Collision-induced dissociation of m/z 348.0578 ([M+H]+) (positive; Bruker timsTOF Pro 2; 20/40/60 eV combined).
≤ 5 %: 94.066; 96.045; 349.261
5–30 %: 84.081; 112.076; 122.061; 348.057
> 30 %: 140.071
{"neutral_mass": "347.0495", "precursor_ion": "C16H15ClN3O2S+", "fragments": "112.076 C6H10NO+, 94.066 C6H8N+, 84.081 C5H10N+", "diagnostic_ions": "84.081 = tetrahydropyridinium (piperidine type)", "formula": "C16H14ClN3O2S", "rdbe": "11", "groups": "lactam; benzene ring; thiophene; aryl chloride", "smiles": "CN1CCC(c2nc(-c3sc4ccccc4c3Cl)no2)CC1=O"}
